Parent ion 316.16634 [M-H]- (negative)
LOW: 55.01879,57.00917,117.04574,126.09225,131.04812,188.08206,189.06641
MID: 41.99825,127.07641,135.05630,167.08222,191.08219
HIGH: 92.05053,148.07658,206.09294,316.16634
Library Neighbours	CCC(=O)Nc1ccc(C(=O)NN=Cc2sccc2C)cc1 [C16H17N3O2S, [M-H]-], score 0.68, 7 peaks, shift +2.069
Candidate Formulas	C15H25F2N3S (-0.3 ppm), C17H23N3O3 (-1.0 ppm), C12H24ClN7O (+1.7 ppm), C10H23N9OS (-3.2 ppm), C12H26F3N3OS (-3.9 ppm); 14 CHNOPSFCl formulas within 5 ppm
Formula	C17H23N3O3
Name	N-(4-{[2-(cyclohexylcarbonyl)hydrazino]carbonyl}phenyl)propanamide
Smiles	N(NC(=O)C1CCCCC1)C(=O)c1ccc(NC(=O)CC)cc1
Instrument	Orbitrap ID-X, MSn scans merged into one pseudo-MS2
Collision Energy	merged NCE 20/40/45/60
